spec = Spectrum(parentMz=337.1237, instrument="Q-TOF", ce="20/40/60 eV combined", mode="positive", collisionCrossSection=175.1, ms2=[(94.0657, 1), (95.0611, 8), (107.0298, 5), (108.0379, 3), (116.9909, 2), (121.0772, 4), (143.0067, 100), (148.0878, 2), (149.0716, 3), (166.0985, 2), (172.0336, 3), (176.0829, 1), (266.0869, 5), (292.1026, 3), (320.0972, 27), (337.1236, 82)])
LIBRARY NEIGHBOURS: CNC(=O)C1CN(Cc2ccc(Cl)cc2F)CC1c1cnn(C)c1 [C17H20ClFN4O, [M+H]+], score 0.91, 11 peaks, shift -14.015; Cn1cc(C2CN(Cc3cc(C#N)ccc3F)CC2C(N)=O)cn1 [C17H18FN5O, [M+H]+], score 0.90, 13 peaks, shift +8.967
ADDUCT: [M+H]+
NEUTRAL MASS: 336.1153
CANDIDATE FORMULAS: C9H20F3N4O4P (-3.0 ppm), C16H18ClFN4O (+3.3 ppm), C11H23F2O7P (+4.4 ppm); 75 CHNOPSFCl formulas within 10 ppm
FORMULA: C16H18ClFN4O
FRAGMENTS: 320.0972 C16H16ClFN3O+; 266.0869 C13H14ClFN3+; 143.0067 C7H5ClF+; 108.0379 C7H5F+; 107.0298 C7H4F+
SMILES: Cn1cc(C2CN(Cc3c(F)cccc3Cl)CC2C(N)=O)cn1
